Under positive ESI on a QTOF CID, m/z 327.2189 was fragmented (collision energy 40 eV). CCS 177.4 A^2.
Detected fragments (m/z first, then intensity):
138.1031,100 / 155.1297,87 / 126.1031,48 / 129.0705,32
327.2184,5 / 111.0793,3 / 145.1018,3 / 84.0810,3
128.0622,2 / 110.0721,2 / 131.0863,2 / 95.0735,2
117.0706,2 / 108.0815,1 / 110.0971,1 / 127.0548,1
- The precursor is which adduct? [M+H]+
- State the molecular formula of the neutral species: C19H26N4O
- Connectivity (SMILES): CC(C)c1nnc(CNC(=O)CC2CCc3ccccc3C2)n1C
